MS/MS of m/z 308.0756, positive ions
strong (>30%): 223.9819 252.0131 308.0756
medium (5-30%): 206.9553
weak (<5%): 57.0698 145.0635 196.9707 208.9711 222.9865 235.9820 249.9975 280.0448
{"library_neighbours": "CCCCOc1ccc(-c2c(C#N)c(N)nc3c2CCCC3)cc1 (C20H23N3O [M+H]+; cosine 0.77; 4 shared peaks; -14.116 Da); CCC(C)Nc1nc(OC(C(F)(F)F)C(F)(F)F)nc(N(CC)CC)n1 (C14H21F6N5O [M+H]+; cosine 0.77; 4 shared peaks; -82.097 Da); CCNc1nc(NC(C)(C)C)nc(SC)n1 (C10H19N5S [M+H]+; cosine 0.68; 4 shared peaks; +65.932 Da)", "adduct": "[M+H]+", "formula": "C14H18BrN3", "fragments": "252.0131 C10H11BrN3+; 223.9819 C8H7BrN3+; 206.9553 C8H4BrN2+", "smiles": "n1cnc(N(CC)CCCC)c2cc(Br)ccc12", "instrument": "Orbitrap ID-X", "collision_energy": "NCE 20/45/60 merged"}
